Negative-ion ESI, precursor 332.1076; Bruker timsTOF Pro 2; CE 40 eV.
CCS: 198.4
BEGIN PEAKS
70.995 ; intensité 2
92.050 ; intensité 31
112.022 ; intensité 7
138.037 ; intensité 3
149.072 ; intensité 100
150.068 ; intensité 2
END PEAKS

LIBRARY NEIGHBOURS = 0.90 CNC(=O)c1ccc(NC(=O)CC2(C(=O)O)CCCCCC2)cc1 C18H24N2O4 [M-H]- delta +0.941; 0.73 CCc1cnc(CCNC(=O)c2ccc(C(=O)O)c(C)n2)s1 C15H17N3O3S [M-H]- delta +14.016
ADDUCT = [M-H]-
FORMULA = C16H19N3O3S
SMILES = C(=O)(O)c1ccc(C(=O)N(C)C(C)c2sc(C)nc2C)nc1C
